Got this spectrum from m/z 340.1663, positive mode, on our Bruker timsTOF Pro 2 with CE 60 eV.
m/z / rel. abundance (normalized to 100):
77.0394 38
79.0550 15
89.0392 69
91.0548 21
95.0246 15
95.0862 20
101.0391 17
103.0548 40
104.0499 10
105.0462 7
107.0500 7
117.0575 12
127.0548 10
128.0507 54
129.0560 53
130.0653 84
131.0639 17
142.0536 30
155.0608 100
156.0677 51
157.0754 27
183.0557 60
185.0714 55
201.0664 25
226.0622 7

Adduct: [M+H]+
Formula: C19H21N3O3
Smiles: O=C(CC1=CCCCC1)NCc1cccc(-n2ccc(C(=O)O)n2)c1
